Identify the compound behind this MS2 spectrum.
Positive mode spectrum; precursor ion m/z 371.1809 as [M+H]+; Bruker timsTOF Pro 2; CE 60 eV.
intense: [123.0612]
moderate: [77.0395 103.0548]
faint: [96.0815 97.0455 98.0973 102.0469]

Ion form [M+H]+; neutral M computed as 371.1809 - 1.0073 = 370.1736.
Taking C18H27FN2O3S from the 74 candidates at 10 ppm (+2.7 ppm error, RDBE 6).
Here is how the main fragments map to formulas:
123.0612 C8H8F+, loss of C10H20N2O3S
97.0455 C6H6F+, loss of C12H22N2O3S
Substructure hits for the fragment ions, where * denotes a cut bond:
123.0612 *Cc1ccc(C)cc1F
97.0455 *c1ccc(*)c(F)c1
Note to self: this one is O=S(=O)(Cc1ccc(C)cc1F)N1CCCC(CNC(=O)C(C)C)C1, C18H27FN2O3S.
